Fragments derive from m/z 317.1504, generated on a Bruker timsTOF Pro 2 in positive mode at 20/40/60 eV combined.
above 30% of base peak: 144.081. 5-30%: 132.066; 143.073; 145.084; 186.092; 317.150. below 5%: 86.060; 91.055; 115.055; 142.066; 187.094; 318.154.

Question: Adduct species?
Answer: [M+H]+
Question: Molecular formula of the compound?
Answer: C17H20N2O4
Question: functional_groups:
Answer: carboxylic acid, amide, benzene ring, indole, morpholine
Question: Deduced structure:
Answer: Cc1ccc2[nH]cc(CCC(=O)N3CCOC(C(=O)O)C3)c2c1
